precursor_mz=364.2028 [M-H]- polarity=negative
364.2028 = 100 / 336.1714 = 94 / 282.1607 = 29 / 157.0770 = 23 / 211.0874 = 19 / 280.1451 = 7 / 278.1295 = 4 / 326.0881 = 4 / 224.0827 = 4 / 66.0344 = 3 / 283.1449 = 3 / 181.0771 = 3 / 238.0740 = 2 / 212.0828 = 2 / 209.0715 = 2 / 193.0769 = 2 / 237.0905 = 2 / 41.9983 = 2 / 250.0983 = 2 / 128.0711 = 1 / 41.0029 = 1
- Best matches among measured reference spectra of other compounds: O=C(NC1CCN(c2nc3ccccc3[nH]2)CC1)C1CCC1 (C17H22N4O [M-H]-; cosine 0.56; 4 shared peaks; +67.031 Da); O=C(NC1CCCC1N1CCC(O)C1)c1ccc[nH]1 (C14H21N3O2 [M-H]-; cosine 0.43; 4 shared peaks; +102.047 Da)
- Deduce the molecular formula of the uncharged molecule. C22H27N3O2
- What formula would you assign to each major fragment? 336.1714 C20H22N3O2-; 282.1607 C17H20N3O-; 280.1451 C17H18N3O-; 211.0874 C13H11N2O-; 157.0770 C10H9N2-
- Structural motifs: amide; benzene ring; pyridine
- Compound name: N-[5-(AZEPANE-1-CARBONYL)-2-METHYLQUINOLIN-7-YL]CYCLOBUTANECARBOXAMIDE
- Annotation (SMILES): Cc1ccc2c(C(=O)N3CCCCCC3)cc(NC(=O)C3CCC3)cc2n1
- Which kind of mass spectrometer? Orbitrap ID-X, MSn scans merged into one pseudo-MS2
- Which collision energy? stepped or merged NCE 20/40/60
